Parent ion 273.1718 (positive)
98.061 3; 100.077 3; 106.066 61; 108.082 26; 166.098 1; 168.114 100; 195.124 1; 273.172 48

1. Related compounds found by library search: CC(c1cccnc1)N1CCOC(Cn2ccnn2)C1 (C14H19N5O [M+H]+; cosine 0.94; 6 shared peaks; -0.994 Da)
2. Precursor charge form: [M+H]+
3. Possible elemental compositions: C7H22ClFN8 (+1.9 ppm), C15H20N4O (+3.0 ppm), C13H25N2O2P (-3.1 ppm), C9H22F2N4O3 (-5.4 ppm), C10H20F4N4 (+7.8 ppm); 11 CHNOPSFCl formulas within 10 ppm
4. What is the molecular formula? C15H20N4O
5. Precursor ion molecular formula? C15H21N4O+
6. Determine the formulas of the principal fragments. 168.114 C8H14N3O+, 108.082 C7H10N+, 106.066 C7H8N+, 100.077 C5H10NO+
7. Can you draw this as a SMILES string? CC(c1cccnc1)N1CCOC(Cn2cccn2)C1
8. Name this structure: 2-[(1H-pyrazol-1-yl)methyl]-4-[1-(pyridin-3-yl)ethyl]morpholine
9. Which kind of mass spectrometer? Bruker timsTOF Pro 2
10. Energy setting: 20 eV
11. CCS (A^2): 161.2
